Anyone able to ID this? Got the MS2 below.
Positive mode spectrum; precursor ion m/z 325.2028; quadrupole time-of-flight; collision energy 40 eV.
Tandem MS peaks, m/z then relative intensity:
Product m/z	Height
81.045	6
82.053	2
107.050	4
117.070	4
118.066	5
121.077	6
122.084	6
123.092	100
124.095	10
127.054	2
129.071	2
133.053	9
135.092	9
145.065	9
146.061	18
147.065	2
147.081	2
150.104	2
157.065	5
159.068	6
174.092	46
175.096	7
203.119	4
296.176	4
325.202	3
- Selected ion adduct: [M+H]+
- Neutral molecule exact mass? 324.1950
- Which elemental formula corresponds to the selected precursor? C19H25N4O+
- Which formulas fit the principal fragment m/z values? 174.092 C11H12NO+; 146.061 C9H8NO+; 145.065 C10H9O+; 135.092 C8H11N2+; 123.092 C7H11N2+; 122.084 C7H10N2+; 121.077 C7H9N2+; 81.045 C4H5N2+
- Annotation, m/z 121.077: C7H9N2+
- Loss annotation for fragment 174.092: C8H13N3
- what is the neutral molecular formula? C19H24N4O
- Total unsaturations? 10
- Does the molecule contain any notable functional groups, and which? secondary amine; nitrile; benzene ring; imidazole
- Resolved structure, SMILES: N#CCCCOc1cccc(CNCC2CCCn3ccnc32)c1
